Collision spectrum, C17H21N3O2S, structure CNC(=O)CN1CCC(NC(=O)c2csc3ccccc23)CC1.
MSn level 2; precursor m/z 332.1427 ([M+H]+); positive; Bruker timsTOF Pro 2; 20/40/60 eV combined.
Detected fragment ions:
89.0390; 11 | 96.0812; 10 C6H10N+ | 101.0714; 2 C4H9N2O+ | 133.0113; 22 C8H5S+ | 155.1187; 9 C8H15N2O+ | 161.0062; 100 C9H5OS+ | 230.0642; 5 C13H12NOS+ | 273.1061; 12 C15H17N2OS+ | 332.1437; 54 C17H22N3O2S+
Ion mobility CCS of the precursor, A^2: 182.2
